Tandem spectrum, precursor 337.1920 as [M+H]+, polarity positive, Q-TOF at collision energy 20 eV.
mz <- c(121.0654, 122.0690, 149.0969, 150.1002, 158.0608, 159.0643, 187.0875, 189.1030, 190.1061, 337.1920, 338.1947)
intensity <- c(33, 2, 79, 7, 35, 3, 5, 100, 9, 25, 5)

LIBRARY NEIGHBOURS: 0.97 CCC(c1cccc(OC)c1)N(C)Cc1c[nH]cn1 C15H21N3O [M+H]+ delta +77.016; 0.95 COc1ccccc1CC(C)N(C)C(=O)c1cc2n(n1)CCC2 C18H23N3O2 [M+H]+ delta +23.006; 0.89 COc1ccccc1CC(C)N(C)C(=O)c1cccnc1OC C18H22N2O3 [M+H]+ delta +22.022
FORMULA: C21H24N2O2
FRAGMENTS: 189.1030 C11H13N2O+; 158.0608 C10H8NO+; 149.0969 C10H13O+
RDBE: 11
SMILES: N(C)(Cc1cc2ccccc2c(=O)[nH]1)C(CC)c1cccc(OC)c1
NAME: 3-({[1-(3-methoxyphenyl)propyl](methyl)amino}methyl)-1,2-dihydroisoquinolin-1-one
